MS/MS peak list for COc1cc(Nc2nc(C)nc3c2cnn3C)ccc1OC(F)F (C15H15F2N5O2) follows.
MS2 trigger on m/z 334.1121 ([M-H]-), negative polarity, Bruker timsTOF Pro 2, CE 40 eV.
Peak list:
<pre>
234.0786[2]
240.0905[6]
250.0740[3]
268.0850[28]
269.0927[100]
278.0692[21]
298.0761[5]
</pre>
Collision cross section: 177.8
